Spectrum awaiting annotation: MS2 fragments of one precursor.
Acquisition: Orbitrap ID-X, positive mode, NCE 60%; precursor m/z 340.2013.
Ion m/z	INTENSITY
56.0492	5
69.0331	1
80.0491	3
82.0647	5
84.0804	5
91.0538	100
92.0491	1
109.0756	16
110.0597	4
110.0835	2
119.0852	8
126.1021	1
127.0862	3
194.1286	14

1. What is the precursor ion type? [M+H]+
2. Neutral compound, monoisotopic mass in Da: 339.1947
3. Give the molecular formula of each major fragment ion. 194.1286 C10H16N3O+; 109.0756 C6H9N2+; 91.0538 C7H7+
4. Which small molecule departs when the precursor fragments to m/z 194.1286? C10H10O
5. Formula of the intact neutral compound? C20H25N3O2
6. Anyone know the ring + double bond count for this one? 10
7. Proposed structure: CCC(C(=O)N1CCC(c2nnc(C3CC3)o2)CC1)c1ccccc1
